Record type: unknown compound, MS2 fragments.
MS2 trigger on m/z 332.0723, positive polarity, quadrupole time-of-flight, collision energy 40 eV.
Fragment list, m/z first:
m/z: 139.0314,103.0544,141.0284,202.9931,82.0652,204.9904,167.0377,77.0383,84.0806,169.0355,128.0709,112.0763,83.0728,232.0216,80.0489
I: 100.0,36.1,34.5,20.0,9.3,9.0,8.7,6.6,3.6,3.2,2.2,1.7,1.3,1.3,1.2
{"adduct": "[M+H]+", "formula": "C14H18ClNO4S", "groups": "carboxylic acid, sulfonamide, benzene ring, piperidine, aryl chloride", "smiles": "N1(S(=O)(=O)c2cc(C)c(Cl)cc2C)CCC(C(=O)O)CC1"}
